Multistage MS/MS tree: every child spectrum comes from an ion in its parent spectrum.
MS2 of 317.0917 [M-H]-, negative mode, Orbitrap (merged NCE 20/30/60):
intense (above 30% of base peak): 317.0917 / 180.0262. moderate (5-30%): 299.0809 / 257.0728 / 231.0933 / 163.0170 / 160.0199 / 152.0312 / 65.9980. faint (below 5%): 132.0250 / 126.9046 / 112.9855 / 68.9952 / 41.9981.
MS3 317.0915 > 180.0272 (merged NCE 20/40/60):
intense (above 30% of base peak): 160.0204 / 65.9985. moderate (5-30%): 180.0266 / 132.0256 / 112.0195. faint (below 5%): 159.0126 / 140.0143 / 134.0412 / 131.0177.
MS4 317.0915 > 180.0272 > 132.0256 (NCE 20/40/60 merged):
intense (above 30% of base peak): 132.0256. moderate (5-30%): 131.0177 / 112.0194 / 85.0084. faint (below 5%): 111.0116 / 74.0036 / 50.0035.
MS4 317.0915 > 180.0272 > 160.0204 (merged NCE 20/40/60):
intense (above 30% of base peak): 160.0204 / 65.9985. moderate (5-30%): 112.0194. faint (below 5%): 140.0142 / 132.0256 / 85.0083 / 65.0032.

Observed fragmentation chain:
C14H13F4N2O2- -(C5H9F2NO)-> C9H4F2NO- -(CHFO)-> C8H3FN-
C14H13F4N2O2- -(C5H9F2NO)-> C9H4F2NO- -(FH)-> C9H3FNO-
Formula: C14H14F4N2O2
Smiles: O=C1CCCC(C(=O)NCc2ccc(F)cc2C(F)(F)F)N1
